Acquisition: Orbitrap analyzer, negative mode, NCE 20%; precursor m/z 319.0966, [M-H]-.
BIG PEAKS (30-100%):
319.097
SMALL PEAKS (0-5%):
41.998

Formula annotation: C15H17ClN4O2. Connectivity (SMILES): O=c1cc(CN2CCN(c3ccc(Cl)cc3)CC2)[nH]c(=O)[nH]1.
